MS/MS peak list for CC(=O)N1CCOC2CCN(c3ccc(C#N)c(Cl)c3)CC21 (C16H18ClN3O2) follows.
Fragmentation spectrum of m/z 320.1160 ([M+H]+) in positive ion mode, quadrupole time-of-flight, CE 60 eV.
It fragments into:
100.020:19 100.077:18 102.035:19 129.046:24 130.052:28 135.996:57 163.007:60 164.003:37 165.023:100 181.077:39 202.030:16 205.054:29
